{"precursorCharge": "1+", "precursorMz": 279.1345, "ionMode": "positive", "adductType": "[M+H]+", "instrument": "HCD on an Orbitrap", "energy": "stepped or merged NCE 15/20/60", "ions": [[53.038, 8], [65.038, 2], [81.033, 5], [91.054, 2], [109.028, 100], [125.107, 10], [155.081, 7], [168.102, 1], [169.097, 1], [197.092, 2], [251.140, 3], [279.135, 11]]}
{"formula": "C14H18N2O4", "smiles": "CCCN(C(=O)c1occc1C)C1CC(=O)N(C)C1=O"}
